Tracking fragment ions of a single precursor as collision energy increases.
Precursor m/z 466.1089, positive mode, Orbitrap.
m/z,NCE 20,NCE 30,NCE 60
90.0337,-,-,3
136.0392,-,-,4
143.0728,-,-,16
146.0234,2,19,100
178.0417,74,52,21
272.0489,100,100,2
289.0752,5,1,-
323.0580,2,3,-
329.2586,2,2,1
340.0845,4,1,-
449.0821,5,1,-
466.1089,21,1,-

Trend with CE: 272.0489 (C13H10N3O2S+) dominant early, 146.0234 (C8H4NO2+) dominant late.
Precursor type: [M+H]+
Can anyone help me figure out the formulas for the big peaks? 272.0489 C13H10N3O2S+; 178.0417 C10H9ClN+; 146.0234 C8H4NO2+; 143.0728 C10H9N+
Which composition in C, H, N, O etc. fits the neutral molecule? C23H20ClN5O2S
Which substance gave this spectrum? N-(3-{[2-(5-CHLORO-1H-INDOL-3-YL)ETHYL]CARBAMOYL}PHENYL)-5-CYCLOPROPYL-1,3,4-THIADIAZOLE-2-CARBOXAMIDE
Structure, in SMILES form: c1ccc(C(=O)NCCc2c[nH]c3ccc(Cl)cc23)cc1NC(=O)c1nnc(C2CC2)s1
